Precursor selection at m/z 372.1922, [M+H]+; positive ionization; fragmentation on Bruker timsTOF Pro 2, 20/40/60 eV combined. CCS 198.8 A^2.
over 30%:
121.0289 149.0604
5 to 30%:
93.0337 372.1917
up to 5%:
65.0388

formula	C20H25N3O4
name	4-(3-cyclopropyl-1,2,4-oxadiazol-5-yl)-1-(4-ethoxybenzoyl)-4-methoxypiperidine
smiles	CCOc1ccc(C(=O)N2CCC(OC)(c3nc(C4CC4)no3)CC2)cc1
